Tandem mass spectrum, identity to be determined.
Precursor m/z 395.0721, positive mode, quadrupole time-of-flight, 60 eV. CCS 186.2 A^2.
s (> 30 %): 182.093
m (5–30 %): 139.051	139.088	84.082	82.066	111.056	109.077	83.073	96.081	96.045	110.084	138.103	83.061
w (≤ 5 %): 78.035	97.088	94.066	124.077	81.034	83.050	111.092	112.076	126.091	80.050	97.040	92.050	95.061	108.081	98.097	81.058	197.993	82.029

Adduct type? [M+H]+
What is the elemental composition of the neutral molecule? C16H19BrN4O3
Name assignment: N-(2-bromo-4-methylphenyl)-2-[3-(5-oxo-4,5-dihydro-1,3,4-oxadiazol-2-yl)piperidin-1-yl]acetamide
Structure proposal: Cc1ccc(NC(=O)CN2CCCC(c3n[nH]c(=O)o3)C2)c(Br)c1
